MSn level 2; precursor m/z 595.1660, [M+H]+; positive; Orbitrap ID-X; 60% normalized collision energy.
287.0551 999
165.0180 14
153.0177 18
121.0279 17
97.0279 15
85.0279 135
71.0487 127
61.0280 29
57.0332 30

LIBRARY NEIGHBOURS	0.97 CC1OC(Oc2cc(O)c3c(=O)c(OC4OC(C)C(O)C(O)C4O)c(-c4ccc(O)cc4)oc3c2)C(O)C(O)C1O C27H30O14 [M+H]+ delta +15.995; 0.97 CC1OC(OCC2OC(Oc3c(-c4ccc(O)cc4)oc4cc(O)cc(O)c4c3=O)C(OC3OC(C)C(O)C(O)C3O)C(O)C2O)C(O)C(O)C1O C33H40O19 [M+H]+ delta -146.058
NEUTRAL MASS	594.1585
CANDIDATE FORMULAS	C29H24F6N2O5 (-0.4 ppm), C27H30O15 (+0.4 ppm), C25H34F3N2O5PS2 (-2.0 ppm), C18H35ClF4N4O7S2 (+2.6 ppm), C19H34F4O14S (-3.1 ppm); 451 CHNOPSFCl formulas within 5 ppm
FORMULA	C27H30O15
PRECURSOR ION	C27H31O15+
FRAGMENTS	287.0551 C15H11O6+; 85.0279 C4H5O2+; 71.0487 C4H7O+
NP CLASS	Shikimates and Phenylpropanoids > Flavonoids
GROUPS	phenol; alcohol; glycoside; benzene ring
SMILES	c1(O)cc(O)c2c(=O)c(OC3OC(COC4OC(C)C(O)C(O)C4O)C(O)C(O)C3O)c(-c3ccc(O)cc3)oc2c1
NAME	Kaempferol 3-robinobioside
REPORTED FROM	Ginkgo biloba, Camellia sinensis, Prunus avium and others
